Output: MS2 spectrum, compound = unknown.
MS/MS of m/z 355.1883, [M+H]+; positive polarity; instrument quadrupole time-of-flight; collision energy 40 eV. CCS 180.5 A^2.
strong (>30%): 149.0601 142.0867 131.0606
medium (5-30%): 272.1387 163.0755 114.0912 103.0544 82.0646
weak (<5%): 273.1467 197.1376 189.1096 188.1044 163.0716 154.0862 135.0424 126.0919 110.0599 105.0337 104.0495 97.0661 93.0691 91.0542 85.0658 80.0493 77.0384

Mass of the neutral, [M+H]+ basis: 355.1883 - 1.0073 = 354.1810 Da
formula_candidates=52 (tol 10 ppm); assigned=C18H22N6O2; error=+1.7 ppm; rdbe=11
Identify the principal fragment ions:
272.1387 C15H18N3O2+, loss of C3H5N3
142.0867 C7H12NO2+, loss of C11H11N5
131.0606 C8H7N2+, loss of C10H16N4O2
126.0919 C7H12NO+, loss of C11H11N5O
114.0912 C6H12NO+, loss of C12H11N5O
110.0599 C6H8NO+, loss of C12H15N5O
82.0646 C5H8N+, loss of C13H15N5O2
77.0384 C6H5+, loss of C12H18N6O2; phenyl
Identification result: 1-[(2S,4R)-2-[(3-amino-1H-pyrazol-1-yl)methyl]-4-methoxypyrrolidin-1-yl]-2-(1H-indazol-1-yl)ethan-1-one (C18H22N6O2) with SMILES COC1CC(Cn2ccc(N)n2)N(C(=O)Cn2ncc3ccccc32)C1.
